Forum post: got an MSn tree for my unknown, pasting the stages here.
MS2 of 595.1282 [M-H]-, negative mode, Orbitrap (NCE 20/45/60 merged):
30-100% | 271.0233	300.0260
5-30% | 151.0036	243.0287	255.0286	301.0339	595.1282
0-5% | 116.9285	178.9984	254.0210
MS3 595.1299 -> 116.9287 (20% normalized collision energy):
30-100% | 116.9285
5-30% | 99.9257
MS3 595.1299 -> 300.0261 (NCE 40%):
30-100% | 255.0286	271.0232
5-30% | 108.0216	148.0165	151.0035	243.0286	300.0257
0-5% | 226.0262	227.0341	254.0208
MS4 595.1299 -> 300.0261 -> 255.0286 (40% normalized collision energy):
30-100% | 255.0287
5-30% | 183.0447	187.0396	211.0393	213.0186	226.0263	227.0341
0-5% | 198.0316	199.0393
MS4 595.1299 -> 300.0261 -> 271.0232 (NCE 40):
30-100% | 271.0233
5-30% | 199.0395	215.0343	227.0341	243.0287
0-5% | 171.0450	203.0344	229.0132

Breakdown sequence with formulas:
C26H27O16- -(C11H19O9)-> C15H8O7- -(CHO2)-> C14H7O5-
C26H27O16- -(C11H19O9)-> C15H8O7- -(CHO)-> C14H7O6-
Q: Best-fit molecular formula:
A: C26H28O16
Q: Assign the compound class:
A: Flavonoid glycosides
Q: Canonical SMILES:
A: O=c1c(OC2OC(CO)C(O)C(O)C2OC2OCC(O)(CO)C2O)c(-c2ccc(O)c(O)c2)oc2cc(O)cc(O)c12
Q: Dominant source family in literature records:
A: Asteraceae
